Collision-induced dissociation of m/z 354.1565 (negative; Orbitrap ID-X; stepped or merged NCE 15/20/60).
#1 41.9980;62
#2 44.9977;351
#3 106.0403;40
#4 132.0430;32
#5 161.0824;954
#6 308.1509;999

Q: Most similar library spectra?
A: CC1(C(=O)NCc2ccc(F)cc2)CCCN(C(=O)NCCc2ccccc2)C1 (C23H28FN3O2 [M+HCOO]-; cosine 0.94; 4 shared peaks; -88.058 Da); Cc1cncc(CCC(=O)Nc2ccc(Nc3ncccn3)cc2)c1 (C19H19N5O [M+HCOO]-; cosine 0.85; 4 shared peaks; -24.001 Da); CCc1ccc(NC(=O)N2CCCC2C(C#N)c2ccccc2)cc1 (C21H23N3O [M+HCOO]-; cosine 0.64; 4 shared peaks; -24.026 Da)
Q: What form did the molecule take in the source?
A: [M+HCOO]-
Q: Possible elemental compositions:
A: C9H23N7O3S (0.0 ppm), C13H24FNO6 (-1.5 ppm), C9H20F5N5O (-1.6 ppm), C12H19F4N5 (+2.1 ppm), C17H19N5O (-2.1 ppm); 11 CHNOPSFCl formulas within 5 ppm
Q: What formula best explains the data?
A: C17H19N5O
Q: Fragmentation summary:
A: 308.1509 C17H18N5O-; 161.0824 C8H9N4-; 41.9980 CNO-
Q: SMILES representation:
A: CCc1nc2c(NC(=O)NCCc3ccccc3)cccn2n1
Q: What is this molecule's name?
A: 3-{2-ETHYL-[1,2,4]TRIAZOLO[1,5-A]PYRIDIN-8-YL}-1-(2-PHENYLETHYL)UREA
